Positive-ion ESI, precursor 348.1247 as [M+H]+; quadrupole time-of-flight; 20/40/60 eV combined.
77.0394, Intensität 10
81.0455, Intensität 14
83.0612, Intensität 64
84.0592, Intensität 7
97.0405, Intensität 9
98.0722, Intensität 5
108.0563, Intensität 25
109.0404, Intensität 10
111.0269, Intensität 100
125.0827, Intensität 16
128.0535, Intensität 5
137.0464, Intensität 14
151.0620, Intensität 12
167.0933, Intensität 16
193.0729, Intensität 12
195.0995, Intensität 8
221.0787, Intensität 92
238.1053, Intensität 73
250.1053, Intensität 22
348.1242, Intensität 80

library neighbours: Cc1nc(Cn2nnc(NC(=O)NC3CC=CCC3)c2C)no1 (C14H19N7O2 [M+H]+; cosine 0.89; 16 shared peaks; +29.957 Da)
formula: C14H17N7O2S
fragments: 238.1053 C8H12N7O2+; 221.0787 C8H9N6O2+; 111.0269 C6H7S+
rdbe: 10
smiles: Cc1nc(Cn2nnc(NC(=O)NCCc3cccs3)c2C)no1
